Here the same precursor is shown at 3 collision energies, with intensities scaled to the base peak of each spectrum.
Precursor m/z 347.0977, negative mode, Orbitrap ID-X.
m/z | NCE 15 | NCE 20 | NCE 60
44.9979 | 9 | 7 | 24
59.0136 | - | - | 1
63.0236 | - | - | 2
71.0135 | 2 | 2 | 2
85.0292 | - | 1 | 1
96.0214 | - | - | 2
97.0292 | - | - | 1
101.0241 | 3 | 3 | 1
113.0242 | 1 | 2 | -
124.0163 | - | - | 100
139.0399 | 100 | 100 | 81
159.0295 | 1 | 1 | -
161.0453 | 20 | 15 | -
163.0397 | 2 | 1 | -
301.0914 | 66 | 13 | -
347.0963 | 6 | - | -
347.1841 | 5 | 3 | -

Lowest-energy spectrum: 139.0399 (C7H7O3-) on top. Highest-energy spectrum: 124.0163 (C6H4O3-) on top.
adduct	[M+HCOO]-
fragments	301.0914 C13H17O8-; 161.0453 C6H9O5-; 139.0399 C7H7O3-; 124.0163 C6H4O3-; 44.9979 CHO2-
formula	C13H18O8
smiles	COc1cc(O)cc(OC2OC(CO)C(O)C(O)C2O)c1
name	3-methoxy-5-hydroxyphenol-1-O-beta-d-glucopyranoside
